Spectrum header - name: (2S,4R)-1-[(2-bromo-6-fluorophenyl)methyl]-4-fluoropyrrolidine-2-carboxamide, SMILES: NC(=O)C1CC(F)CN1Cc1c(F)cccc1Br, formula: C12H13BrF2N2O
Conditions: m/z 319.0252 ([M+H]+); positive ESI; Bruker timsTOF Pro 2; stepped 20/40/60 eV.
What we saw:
(107.0298, 8)
(108.0375, 16)
(186.9564, 100)
(274.0044, 49)
(319.0255, 26)
